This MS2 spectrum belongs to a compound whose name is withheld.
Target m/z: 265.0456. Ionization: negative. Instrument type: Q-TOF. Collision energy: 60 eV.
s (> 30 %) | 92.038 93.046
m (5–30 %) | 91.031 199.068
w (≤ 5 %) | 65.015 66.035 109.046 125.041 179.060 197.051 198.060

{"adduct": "[M-H]-", "neutral_mass": "266.0525", "precursor_ion": "C12H10FN2O2S-", "fragments": "92.038 C5H4N2-, 91.031 C5H3N2-", "formula": "C12H11FN2O2S", "rdbe": "8", "groups": "aniline nitrogen, sulfonamide, benzene ring, pyridine, aryl fluoride", "smiles": "n1ccc(NS(=O)(=O)c2ccc(F)c(C)c2)cc1"}
